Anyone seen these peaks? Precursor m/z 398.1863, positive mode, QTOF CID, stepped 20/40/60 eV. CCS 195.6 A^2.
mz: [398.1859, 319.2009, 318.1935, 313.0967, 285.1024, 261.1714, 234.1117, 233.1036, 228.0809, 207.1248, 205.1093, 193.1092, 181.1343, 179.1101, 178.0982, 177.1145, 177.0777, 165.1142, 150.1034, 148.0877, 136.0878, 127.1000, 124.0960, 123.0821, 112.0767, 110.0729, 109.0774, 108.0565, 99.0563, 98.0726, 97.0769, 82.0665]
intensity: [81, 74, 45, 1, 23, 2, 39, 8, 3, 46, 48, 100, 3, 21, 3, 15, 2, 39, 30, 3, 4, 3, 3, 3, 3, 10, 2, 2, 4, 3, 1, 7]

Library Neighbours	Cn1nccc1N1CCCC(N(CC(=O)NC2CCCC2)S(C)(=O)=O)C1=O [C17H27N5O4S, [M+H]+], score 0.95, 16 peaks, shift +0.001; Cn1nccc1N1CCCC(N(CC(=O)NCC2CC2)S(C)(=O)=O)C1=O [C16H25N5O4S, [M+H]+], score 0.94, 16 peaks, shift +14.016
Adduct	[M+H]+
Neutral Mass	397.1784
Formula	C17H27N5O4S
Fragments	319.2009 C16H25N5O2+, 205.1093 C10H13N4O+, 193.1092 C9H13N4O+
Smiles	Cn1nccc1N1CCCC(N(CC(=O)NCC2CCC2)S(C)(=O)=O)C1=O
